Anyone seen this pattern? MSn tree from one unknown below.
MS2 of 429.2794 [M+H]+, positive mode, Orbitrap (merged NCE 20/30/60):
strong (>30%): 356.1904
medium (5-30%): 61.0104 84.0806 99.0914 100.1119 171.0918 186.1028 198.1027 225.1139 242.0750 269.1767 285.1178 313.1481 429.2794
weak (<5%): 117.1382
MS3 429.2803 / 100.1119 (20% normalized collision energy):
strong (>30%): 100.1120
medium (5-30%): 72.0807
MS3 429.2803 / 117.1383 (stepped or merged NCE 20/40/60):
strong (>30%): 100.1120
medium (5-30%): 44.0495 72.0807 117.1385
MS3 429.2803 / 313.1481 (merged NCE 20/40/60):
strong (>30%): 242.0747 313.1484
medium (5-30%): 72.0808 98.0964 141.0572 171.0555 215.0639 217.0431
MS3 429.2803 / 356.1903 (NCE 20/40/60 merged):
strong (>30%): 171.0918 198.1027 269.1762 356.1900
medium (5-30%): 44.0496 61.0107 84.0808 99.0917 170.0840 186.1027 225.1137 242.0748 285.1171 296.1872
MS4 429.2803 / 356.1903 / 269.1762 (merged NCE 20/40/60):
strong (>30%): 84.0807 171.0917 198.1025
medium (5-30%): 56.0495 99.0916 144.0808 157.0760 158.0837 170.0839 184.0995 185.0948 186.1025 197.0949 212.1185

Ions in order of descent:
C23H37N6S+, minus C17H23N5S gives C6H14N+
C23H37N6S+, minus C17H20N4S gives C6H17N2+
C23H37N6S+, minus C6H16N2 gives C17H21N4S+
C23H37N6S+, minus C4H11N gives C19H26N5S+, minus C3H5NS gives C16H21N4+
{"formula": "C23H36N6S", "class": "Piperazines", "smiles": "CCN(CC)CCNC(=S)Nc1ccc2nc(N3CCN(CC)CC3)cc(C)c2c1", "name": "D-I03"}
